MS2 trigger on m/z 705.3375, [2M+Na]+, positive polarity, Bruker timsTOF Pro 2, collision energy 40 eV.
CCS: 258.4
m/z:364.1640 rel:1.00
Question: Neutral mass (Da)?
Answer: 341.1739
Question: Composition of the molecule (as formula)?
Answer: C19H23N3O3
Question: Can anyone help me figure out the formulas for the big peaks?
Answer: 364.1640 C19H23N3NaO3+
